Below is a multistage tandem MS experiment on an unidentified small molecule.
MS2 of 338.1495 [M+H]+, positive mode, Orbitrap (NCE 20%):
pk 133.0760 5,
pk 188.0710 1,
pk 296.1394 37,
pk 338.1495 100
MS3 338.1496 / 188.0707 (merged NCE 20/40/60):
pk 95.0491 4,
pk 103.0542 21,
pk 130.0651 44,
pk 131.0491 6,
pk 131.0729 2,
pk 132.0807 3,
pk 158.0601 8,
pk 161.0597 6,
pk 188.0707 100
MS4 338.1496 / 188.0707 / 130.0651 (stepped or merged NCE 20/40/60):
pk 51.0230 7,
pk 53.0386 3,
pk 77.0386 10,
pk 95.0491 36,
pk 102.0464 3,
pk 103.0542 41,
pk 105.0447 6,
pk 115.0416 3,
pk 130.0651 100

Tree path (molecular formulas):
C19H20N3O3+, minus C8H10N2O gives C11H10NO2+, minus C2H2O2 gives C9H8N+
Q: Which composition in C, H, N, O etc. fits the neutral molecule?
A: C19H19N3O3
Q: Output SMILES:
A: CC(=O)N1N=C(c2ccc(N)cc2)c2cc3c(cc2CC1C)OCO3
Q: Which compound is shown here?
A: Talampanel
